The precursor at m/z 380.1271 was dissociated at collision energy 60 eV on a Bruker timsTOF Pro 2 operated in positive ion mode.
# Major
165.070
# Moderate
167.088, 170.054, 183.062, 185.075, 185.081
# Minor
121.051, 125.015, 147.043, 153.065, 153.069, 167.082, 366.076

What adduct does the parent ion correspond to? [M+Na]+. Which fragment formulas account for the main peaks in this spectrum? 185.075 C13H10F+; 165.070 C13H9+. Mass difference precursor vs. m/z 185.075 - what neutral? C7H10NNaO4. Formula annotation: C20H20FNO4. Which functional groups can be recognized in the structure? carboxylic acid, amide, benzene ring, aryl fluoride. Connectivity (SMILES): CC1CC(C(=O)NC(c2ccccc2)c2ccc(F)cc2)OC1C(=O)O.
